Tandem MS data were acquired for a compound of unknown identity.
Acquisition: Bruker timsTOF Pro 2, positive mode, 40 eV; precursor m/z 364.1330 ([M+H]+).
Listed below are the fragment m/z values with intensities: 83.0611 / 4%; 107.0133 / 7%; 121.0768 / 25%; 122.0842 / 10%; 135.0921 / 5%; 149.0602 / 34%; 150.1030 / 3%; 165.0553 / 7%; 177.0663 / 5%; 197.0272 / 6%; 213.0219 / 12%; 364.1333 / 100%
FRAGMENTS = 213.0219 C9H9O4S+; 149.0602 C9H9O2+; 121.0768 C7H9N2+
FORMULA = C17H21N3O4S
SMILES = O=S(=O)(NCC1CCn2ccnc2C1)c1ccc2c(c1)OCCCO2
